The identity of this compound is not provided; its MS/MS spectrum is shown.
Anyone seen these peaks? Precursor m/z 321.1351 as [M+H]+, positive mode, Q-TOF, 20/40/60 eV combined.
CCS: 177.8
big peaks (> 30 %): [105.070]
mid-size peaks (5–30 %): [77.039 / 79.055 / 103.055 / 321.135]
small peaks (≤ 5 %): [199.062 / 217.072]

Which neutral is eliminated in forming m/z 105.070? C10H8N4O2
What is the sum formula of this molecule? C18H16N4O2
Substructures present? amide, benzene ring, pyridine
What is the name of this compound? N-{1-[(4-methylphenyl)methyl]-2-oxo-1,2-dihydropyridin-3-yl}pyrazine-2-carboxamide
In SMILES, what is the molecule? Cc1ccc(Cn2cccc(NC(=O)c3cnccn3)c2=O)cc1
